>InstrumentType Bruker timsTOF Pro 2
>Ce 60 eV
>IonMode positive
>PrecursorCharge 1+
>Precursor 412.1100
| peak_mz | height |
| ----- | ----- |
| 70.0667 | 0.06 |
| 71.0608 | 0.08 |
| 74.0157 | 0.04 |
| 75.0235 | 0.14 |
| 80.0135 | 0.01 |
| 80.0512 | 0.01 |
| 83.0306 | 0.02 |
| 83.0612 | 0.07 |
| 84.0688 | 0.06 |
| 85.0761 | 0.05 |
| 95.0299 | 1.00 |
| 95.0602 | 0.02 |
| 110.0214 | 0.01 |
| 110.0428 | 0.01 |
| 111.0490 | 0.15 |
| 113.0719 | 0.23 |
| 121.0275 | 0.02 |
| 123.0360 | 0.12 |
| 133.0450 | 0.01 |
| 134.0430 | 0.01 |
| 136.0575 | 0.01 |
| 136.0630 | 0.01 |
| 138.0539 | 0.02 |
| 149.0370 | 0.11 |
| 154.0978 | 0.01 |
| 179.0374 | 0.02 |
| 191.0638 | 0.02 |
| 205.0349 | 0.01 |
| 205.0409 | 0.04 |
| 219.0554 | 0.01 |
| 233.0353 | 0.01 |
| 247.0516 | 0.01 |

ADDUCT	[M+H]+
NEUTRAL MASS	411.1013
FORMULA	C16H18FN5O5S
SMILES	COc1cc(=O)c(C(=O)N2CCN(S(N)(=O)=O)CC2)nn1-c1ccc(F)cc1
